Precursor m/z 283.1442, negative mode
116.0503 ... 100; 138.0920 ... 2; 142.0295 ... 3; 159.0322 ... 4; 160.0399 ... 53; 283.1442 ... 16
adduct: [M-H]-
candidate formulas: C17H20N2O2 (-3.5 ppm), C11H25ClN2O4 (+4.2 ppm), C10H25N2O5P (+4.8 ppm); 12 CHNOPSFCl formulas within 5 ppm
formula: C17H20N2O2
precursor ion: C17H19N2O2-
fragments: 160.0399 C9H6NO2-; 159.0322 C9H5NO2-; 116.0503 C8H6N-
class: Indolecarboxylic acids and derivatives
groups: ester, tertiary amine, benzene ring, indole, piperidine, pyrrolidine
smiles: CN1C2CCC1CC(OC(=O)c1c[nH]c3ccccc13)C2
name: tropisetron
instrument: Orbitrap ID-X
collision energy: NCE 45
